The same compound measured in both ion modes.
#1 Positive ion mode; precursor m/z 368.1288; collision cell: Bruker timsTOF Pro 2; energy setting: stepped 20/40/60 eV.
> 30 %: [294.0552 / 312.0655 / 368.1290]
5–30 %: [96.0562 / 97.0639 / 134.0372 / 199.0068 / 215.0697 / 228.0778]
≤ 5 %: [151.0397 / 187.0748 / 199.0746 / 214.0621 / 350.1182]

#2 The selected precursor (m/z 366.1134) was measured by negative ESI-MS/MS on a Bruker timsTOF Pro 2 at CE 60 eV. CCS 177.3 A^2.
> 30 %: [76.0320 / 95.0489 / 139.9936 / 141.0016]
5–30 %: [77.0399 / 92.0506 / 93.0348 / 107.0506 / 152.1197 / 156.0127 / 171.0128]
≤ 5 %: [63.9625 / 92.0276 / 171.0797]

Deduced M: 367.1215 from 368.1288 as [M+H]+; 367.1207 from 366.1134 as [M-H]-.
formula	C16H21N3O5S
fragments	from the [M-H]- precursor, 141.0016 C6H5O2S-; 139.9936 C4H2N3OS-; 95.0489 C6H7O-; 77.0399 C6H5-; 76.0320 C6H4-
smiles	CCC(C)n1nc(NS(=O)(=O)c2ccc(OC)c(C(=O)O)c2)cc1C
name	5-{[1-(butan-2-yl)-5-methyl-1H-pyrazol-3-yl]sulfamoyl}-2-methoxybenzoic acid
